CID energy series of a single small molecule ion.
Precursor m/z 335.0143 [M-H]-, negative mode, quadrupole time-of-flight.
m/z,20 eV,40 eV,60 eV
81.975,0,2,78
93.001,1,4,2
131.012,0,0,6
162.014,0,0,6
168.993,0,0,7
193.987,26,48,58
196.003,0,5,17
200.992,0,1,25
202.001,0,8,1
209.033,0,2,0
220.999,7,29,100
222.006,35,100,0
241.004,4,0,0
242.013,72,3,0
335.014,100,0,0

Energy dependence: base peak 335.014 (C12H10F3N2O2S2-) at low CE -> 220.999 (C10H3F2N2S-) at high CE.
1. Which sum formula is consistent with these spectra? C12H11F3N2O2S2
2. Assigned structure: CCS(=O)(=O)Nc1ncc(Cc2ccc(F)c(F)c2F)s1
